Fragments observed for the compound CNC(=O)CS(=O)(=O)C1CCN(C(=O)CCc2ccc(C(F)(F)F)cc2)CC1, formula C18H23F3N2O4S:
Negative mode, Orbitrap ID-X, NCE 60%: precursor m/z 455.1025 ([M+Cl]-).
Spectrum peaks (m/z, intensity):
63.962 43
64.970 7
72.045 100
78.986 79
93.997 94
136.007 48
